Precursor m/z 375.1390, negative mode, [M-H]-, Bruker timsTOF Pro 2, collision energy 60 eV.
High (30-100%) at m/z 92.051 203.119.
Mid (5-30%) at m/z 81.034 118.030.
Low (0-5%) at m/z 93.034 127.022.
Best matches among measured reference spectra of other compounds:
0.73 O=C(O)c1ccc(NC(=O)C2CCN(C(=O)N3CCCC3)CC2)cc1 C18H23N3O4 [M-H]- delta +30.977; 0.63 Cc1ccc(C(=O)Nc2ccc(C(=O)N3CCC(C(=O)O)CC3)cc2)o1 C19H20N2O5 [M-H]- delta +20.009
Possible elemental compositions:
C19H24N2O4S (+1.6 ppm), C13H25N6O3PS (+4.3 ppm), C14H28ClF2N2O3P (-8.3 ppm); 110 CHNOPSFCl formulas within 10 ppm
Which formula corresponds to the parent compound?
C19H24N2O4S
Can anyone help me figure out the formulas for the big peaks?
203.119 C12H15N2O-; 118.030 C7H4NO-; 92.051 C6H6N-; 81.034 C5H5O-
Single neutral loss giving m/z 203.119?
C7H8O3S
double_bond_equivalents:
9
Annotated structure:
O=C(CC1(C(=O)O)CCSC1)Nc1ccc(C(=O)NC2CCCC2)cc1
